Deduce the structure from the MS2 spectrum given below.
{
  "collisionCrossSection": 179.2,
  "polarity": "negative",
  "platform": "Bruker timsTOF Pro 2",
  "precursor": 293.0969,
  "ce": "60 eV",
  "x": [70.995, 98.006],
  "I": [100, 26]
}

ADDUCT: [M-H]-
FORMULA: C14H18N2O3S
SMILES: Cc1ncsc1C(=O)N1C(C(=O)O)CC2CCCCC21
NAME: 1-(4-methyl-1,3-thiazole-5-carbonyl)-octahydro-1H-indole-2-carboxylic acid
